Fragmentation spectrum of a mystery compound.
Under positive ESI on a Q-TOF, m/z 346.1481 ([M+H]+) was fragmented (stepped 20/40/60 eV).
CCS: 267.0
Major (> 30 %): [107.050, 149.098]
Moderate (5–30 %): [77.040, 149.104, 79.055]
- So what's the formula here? C19H23NO3S
- Structure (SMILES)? Cc1ccc(NC(=O)CS(=O)Cc2ccccc2OC(C)C)cc1
